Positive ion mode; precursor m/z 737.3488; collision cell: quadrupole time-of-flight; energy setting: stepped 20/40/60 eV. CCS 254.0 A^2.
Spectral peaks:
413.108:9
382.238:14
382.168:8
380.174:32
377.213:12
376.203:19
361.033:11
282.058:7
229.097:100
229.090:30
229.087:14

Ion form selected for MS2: [2M+Na]+
Composition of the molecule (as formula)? C18H23N5O3
Report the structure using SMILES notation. CC(C)n1ccc(NC(=O)N2CCN(C(=O)c3ccccc3O)CC2)n1
